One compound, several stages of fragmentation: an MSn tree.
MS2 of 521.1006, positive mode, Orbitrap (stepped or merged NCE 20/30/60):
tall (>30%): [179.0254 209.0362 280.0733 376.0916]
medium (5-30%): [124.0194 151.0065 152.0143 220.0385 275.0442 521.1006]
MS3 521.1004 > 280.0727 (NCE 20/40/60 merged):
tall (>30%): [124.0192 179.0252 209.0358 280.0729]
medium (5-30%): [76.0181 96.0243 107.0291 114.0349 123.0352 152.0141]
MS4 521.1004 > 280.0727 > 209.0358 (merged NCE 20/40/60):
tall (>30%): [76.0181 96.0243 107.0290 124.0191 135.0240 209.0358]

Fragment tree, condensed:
C21H19ClF5N4O4+ -(C9H8ClF4N)-> C12H11FN3O4+
{"adduct": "[M+H]+", "formula": "C21H18ClF5N4O4", "smiles": "CCn1c(CO)nn(-c2cc(OC(C)C(F)(F)F)c(C(=O)Nc3c(F)cccc3Cl)cc2F)c1=O"}
